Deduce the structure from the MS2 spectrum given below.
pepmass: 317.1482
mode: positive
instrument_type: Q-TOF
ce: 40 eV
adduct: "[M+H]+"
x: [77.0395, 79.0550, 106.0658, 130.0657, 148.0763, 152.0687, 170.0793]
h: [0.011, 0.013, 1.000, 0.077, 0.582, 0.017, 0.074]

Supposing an [M+H]+ ion, M works out to 317.1482 - 1.0073 = 316.1409 Da.
Accurate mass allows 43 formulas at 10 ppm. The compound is C15H19F3N2O2 (+3.4 ppm, 6 rings plus double bonds).
Observed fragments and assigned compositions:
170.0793 C6H11F3NO+, loss of C9H9NO
130.0657 C9H8N+, loss of C6H12F3NO2
Pieces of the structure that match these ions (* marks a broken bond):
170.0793 *N1CCC(O)(C(F)(F)F)CC1
All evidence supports C15H19F3N2O2 with the connectivity CC(=O)Nc1ccccc1CN1CCC(O)(C(F)(F)F)CC1.
Heads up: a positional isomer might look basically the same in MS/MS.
